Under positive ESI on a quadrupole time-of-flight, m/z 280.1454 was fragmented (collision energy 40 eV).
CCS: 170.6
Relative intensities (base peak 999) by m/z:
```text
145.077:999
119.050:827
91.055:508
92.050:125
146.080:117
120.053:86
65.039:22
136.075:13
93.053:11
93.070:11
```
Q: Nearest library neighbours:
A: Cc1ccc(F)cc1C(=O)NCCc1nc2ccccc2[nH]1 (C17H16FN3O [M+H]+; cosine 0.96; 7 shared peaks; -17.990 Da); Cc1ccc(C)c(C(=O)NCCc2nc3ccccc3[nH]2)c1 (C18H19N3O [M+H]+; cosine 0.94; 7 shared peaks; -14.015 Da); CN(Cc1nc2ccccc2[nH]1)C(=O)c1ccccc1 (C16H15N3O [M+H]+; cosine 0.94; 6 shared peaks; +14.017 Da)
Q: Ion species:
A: [M+H]+
Q: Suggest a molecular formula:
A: C17H17N3O
Q: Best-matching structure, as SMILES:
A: Cc1ccc(C(=O)NC(C)c2nc3ccccc3[nH]2)cc1
